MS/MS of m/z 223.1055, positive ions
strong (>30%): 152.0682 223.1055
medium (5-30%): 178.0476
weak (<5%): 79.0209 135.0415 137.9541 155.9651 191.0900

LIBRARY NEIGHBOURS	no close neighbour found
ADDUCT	[M+Na]+
FORMULA	C9H16N2O3
NEUTRAL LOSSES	C2H7N (dimethylamine or ethylamine) to 178.0476
RDBE	3
GROUPS	carboxylic acid; urea
SMILES	CCNC(=O)NC1(C(=O)O)CCCC1
INSTRUMENT	Orbitrap ID-X
COLLISION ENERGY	stepped or merged NCE 15/20/60
